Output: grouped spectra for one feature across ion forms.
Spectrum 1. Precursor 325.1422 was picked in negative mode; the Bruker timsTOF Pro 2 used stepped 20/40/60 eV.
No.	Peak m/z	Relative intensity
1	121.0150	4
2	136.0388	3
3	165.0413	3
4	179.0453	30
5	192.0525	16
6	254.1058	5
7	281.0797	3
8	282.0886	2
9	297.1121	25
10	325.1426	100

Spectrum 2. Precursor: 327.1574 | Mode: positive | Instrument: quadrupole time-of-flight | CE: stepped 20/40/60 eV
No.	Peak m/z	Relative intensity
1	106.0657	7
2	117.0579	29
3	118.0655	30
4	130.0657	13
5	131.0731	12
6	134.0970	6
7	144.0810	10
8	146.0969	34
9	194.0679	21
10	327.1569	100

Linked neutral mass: 326.1495 from 325.1422 as [M-H]-, 326.1501 from 327.1574 as [M+H]+
Identify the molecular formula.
C16H18N6O2
Identify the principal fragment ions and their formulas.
from the [M+H]+ precursor, 194.0679 C7H8N5O2+; 146.0969 C10H12N+; 130.0657 C9H8N+; 118.0655 C8H8N+; 117.0579 C8H7N+
Identity:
3-methyl-8-({[1-(pyridin-2-yl)cyclobutyl]methyl}amino)-2,3,6,9-tetrahydro-1H-purine-2,6-dione
Enter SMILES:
Cn1c(=O)[nH]c(=O)c2nc(NCC3(c4ccccn4)CCC3)[nH]c21
